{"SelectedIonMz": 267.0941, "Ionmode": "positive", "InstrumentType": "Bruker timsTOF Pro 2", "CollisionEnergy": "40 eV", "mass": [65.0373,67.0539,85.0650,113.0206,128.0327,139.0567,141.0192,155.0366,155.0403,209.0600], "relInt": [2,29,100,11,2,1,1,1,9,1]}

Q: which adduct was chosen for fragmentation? [M+H]+
Formulas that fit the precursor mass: C13H12F2N2O2 (+0.5 ppm), C15H16ClFO (-2.1 ppm), C18H15Cl (+2.2 ppm), C13H15FN2OS (-7.9 ppm), C7H14F4N2O4 (-8.1 ppm); 25 CHNOPSFCl formulas within 10 ppm
What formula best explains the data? C13H12F2N2O2
Which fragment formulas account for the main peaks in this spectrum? 155.0403 C7H5F2N2+, 113.0206 C6H3F2+, 85.0650 C5H9O+, 67.0539 C5H7+
SMILES: Fc1ccc(-c2noc(C3CCCCO3)n2)cc1F
State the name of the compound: 3-(3,4-difluorophenyl)-5-(oxan-2-yl)-1,2,4-oxadiazole
